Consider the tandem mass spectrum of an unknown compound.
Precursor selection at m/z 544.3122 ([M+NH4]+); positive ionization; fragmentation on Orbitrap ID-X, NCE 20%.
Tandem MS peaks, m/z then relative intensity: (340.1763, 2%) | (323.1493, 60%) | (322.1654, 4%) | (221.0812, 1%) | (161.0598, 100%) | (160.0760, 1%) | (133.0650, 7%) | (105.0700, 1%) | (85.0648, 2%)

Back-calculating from [M+NH4]+, 544.3122 - 18.0338 yields a neutral mass of 526.2784 Da.
Entry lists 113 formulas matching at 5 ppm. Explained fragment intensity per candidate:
C22H39N8O5P +0.5 ppm, 99%
C28H46O5S2 -0.6 ppm, 100%
C27H42O10 +1.1 ppm, 100%
C29H39FN4O2S +1.1 ppm, 100%
C28H38N4O6 -1.4 ppm, 100%
Tied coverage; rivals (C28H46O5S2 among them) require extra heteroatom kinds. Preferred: C27H42O10, +1.1 ppm, RDBE 7.
Breaking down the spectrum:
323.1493 C17H23O6+, loss of C10H23NO4
161.0598 C10H9O2+, loss of C17H37NO8
133.0650 C9H9O+, loss of C18H37NO9
Solution: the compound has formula C27H42O10 and SMILES CC(=O)OC1CC2C(COC(=O)CC(C)C)=COC(OC(=O)CC(C)C)C2C1(O)COC(=O)CC(C)C.
